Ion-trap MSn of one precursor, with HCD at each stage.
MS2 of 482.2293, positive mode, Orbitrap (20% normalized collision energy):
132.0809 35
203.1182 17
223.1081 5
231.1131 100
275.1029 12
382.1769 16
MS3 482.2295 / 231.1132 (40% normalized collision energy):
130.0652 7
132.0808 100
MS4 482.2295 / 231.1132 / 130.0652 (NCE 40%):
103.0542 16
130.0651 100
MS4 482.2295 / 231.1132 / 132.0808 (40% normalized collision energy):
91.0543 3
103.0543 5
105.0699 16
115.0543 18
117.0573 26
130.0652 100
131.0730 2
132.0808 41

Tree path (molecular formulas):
C26H32N3O6+, minus C13H17NO4 gives C13H15N2O2+, minus C4H7NO2 gives C9H8N+
C26H32N3O6+, minus C13H17NO4 gives C13H15N2O2+, minus C4H5NO2 gives C9H10N+
ADDUCT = [M+H]+
FORMULA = C26H31N3O6
SMILES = CC(NC(=O)C1Cc2ccccc2CN1C(=O)OC(C)(C)C)C(=O)Nc1ccc2c(c1)OCCO2
